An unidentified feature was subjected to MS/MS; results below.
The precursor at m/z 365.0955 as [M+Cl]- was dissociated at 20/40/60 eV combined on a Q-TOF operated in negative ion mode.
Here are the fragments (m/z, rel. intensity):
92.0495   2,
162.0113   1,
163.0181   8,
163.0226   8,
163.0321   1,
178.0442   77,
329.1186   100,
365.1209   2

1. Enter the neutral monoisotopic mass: 330.1263
2. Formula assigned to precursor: C15H18ClN6OS-
3. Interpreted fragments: 329.1186 C15H17N6OS-; 178.0442 C8H8N3S-
4. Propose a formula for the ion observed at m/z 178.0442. C8H8N3S-
5. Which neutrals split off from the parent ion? ClH (hydrogen chloride) to 329.1186
6. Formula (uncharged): C15H18N6OS
7. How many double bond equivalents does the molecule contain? 10
8. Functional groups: methoxy, thiophene, pyrimidine
9. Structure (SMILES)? n1c(COC)ncc(CNc2ncnc3sc(CC)cc23)c1N
